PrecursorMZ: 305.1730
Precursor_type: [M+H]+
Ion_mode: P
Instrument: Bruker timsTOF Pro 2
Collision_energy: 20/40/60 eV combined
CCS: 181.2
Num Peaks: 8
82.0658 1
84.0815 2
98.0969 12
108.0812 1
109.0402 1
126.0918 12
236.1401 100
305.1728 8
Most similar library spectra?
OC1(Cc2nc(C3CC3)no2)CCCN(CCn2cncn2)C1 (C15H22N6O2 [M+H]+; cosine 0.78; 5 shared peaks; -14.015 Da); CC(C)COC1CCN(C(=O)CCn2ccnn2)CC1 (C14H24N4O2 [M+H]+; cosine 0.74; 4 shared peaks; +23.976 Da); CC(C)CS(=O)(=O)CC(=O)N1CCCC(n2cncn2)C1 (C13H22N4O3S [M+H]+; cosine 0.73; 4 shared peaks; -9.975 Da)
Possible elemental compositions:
C19H25FS (-1.2 ppm), C14H20N6O2 (+3.1 ppm), C13H24N2O6 (+7.5 ppm); 23 CHNOPSFCl formulas within 10 ppm
Which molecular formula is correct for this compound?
C14H20N6O2
Annotated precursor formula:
C14H21N6O2+
Assign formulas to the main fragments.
236.1401 C12H18N3O2+, 126.0918 C7H12NO+, 98.0969 C6H12N+
double_bond_equivalents:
8
Predicted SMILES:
CC1CN(CCn2cncn2)CC(c2nc(C3CC3)no2)O1
